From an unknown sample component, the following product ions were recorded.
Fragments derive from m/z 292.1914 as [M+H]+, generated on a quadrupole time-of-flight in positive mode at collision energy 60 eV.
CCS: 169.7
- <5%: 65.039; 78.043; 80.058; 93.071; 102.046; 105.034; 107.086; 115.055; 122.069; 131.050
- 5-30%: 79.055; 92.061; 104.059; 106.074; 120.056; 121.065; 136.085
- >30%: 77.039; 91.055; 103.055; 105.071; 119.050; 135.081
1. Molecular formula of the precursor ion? C17H26NO3+
2. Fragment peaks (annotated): 105.071 C8H9+; 103.055 C8H7+; 91.055 C7H7+
3. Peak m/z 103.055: C8H7+
4. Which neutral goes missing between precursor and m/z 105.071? C9H17NO3
5. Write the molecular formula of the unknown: C17H25NO3
6. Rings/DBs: 6
7. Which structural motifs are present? ester, methoxy, tertiary amine, benzene ring
8. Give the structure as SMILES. COC(=O)C(c1ccccc1C)N(C)CC1CCOCC1
9. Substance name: methyl 2-{methyl[(oxan-4-yl)methyl]amino}-2-(2-methylphenyl)acetate
